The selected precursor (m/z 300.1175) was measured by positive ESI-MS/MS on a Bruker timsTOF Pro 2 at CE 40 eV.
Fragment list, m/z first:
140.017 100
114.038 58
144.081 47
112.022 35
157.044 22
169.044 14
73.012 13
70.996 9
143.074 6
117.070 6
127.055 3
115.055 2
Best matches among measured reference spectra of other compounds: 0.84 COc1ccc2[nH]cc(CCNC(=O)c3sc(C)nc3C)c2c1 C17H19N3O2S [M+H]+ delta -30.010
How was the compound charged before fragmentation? [M+H]+
So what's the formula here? C16H17N3OS
Which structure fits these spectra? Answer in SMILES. c1(C(=O)NCCc2c[nH]c3ccccc23)sc(C)nc1C
Compound: N-[2-(1H-indol-3-yl)ethyl]-2,4-dimethyl-1,3-thiazole-5-carboxamide
